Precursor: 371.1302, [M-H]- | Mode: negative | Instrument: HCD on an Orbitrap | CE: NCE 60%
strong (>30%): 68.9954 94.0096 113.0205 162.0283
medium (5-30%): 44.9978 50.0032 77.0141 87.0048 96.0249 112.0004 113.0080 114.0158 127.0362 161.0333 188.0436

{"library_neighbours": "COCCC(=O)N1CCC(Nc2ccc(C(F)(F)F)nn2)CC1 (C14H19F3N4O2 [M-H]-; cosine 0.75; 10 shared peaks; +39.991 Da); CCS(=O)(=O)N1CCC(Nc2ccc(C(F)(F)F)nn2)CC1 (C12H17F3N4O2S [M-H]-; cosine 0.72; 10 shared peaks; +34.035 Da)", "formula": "C17H17F5N4", "rdbe": "9", "class": "Piperidines / Benzylpiperidines", "smiles": "Fc1ccc(CN2CCC(Nc3ccc(C(F)(F)F)nn3)CC2)cc1F"}
